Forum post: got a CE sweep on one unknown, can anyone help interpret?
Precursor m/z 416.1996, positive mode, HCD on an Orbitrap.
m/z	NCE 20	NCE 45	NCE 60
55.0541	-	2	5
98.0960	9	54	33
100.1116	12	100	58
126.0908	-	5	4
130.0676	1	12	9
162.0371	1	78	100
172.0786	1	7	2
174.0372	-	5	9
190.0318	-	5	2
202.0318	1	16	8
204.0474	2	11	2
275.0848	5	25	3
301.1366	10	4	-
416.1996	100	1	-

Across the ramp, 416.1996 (C22H30N3O3S+) is the base peak at the low end and 162.0371 (C9H8NS+) at the high end.
By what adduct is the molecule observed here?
[M+H]+
Assign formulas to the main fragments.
301.1366 C17H21N2OS+, 275.0848 C14H15N2O2S+, 204.0474 C11H10NOS+, 202.0318 C11H8NOS+, 162.0371 C9H8NS+, 130.0676 C6H12NS+, 100.1116 C6H14N+, 98.0960 C6H12N+
Molecular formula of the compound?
C22H29N3O3S
Annotation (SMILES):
O=C(CSc1cn(CC(=O)N2CCOCC2)c2ccccc12)N1CCCCCC1
